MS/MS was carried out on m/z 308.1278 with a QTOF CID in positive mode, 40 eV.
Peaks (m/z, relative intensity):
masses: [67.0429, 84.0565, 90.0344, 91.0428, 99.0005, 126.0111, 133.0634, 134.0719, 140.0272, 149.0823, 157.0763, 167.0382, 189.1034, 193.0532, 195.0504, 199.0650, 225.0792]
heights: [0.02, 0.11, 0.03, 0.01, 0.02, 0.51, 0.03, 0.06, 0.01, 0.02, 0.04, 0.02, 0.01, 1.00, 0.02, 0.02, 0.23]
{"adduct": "[M+H]+", "fragments": "225.0792 C11H14ClN2O+; 193.0532 C10H10ClN2+; 157.0763 C10H9N2+; 134.0719 C7H8N3+; 126.0111 C6H5ClN+; 84.0565 C3H6N3+", "formula": "C14H18ClN5O", "rdbe": "8", "smiles": "COC1CC(c2nc(C)n[nH]2)N(Cc2ccncc2Cl)C1"}
